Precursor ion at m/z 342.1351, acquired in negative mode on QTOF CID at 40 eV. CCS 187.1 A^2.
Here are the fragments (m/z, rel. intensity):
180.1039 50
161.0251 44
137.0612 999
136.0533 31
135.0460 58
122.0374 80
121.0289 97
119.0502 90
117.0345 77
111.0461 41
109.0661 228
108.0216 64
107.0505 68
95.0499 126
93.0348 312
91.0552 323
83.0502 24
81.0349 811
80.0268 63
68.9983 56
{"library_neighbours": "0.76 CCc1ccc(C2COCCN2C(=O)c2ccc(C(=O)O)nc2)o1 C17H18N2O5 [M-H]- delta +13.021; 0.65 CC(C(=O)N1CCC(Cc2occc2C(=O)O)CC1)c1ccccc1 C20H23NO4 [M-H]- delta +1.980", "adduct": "[M-H]-", "candidate_formulas": "C10H23F2N7S2 (-0.2 ppm), C19H21NO5 (+1.2 ppm), C17H26FNOS2 (-4.7 ppm), C15H22F5NS (+8.9 ppm); 54 CHNOPSFCl formulas within 10 ppm", "formula": "C19H21NO5", "fragments": "137.0612 C8H9O2-, 109.0661 C7H9O-, 93.0348 C6H5O-, 91.0552 C7H7-, 81.0349 C5H5O-", "rdbe": "10", "groups": "carboxylic acid, amide, benzene ring, morpholine, furan", "smiles": "CCc1ccc(C2COCCN2C(=O)Cc2cccc(C(=O)O)c2)o1", "name": "3-{2-[3-(5-ethylfuran-2-yl)morpholin-4-yl]-2-oxoethyl}benzoic acid"}
